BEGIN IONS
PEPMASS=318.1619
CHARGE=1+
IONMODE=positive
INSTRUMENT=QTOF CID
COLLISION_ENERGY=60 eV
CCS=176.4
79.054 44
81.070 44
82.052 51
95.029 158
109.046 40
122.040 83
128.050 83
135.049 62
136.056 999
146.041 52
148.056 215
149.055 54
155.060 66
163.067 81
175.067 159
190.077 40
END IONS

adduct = [M+H]+
formula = C17H20FN3O2
diagnostic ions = 109.046 = fluorobenzyl
smiles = Cc1c(NC(=O)C2CCCOC2C)cnn1-c1ccccc1F
